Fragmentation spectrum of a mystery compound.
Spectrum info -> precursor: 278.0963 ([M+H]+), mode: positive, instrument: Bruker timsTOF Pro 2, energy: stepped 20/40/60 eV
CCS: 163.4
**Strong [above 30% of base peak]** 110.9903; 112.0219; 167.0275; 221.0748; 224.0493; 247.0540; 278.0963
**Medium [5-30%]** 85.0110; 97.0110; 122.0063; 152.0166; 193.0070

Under [M+H]+, neutral M equals 278.0963 - 1.0073 = 277.0890 Da.
Accurate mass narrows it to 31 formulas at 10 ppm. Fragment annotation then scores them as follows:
C13H15N3O2S +1.9 ppm, 100%
C10H16FN3O3S -2.2 ppm, 81%
C8H16ClN7S +5.0 ppm, 100%
C10H13F2N3O4 +5.8 ppm, 65%
C13H15N3O2S and C8H16ClN7S tie on the fragments. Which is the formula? C13H15N3O2S (+1.9 ppm, RDBE 8).
Taking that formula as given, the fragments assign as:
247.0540 C12H11N2O2S+, loss of methylamine (CH5N)
224.0493 C9H10N3O2S+, loss of C4H6
193.0070 C8H5N2O2S+, loss of C5H11N
167.0275 C7H7N2OS+, loss of C6H9NO
152.0166 C7H6NOS+, loss of C6H10N2O
122.0063 C6H4NS+, loss of C7H12N2O2
85.0110 C4H5S+, loss of C9H11N3O2
Matched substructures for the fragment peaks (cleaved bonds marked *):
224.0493 *N(C)C(=O)Nc1cc(-c2cccs2)on1
193.0070 *C(=O)Nc1cc(-c2cccs2)on1
167.0275 *Nc1cc(-c2cccs2)on1
152.0166 *c1cc(-c2cccs2)on1
Compound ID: 3-(cyclopropylmethyl)-3-methyl-1-[5-(thiophen-2-yl)-1,2-oxazol-3-yl]urea; molecular formula C13H15N3O2S; SMILES CN(CC1CC1)C(=O)Nc1cc(-c2cccs2)on1
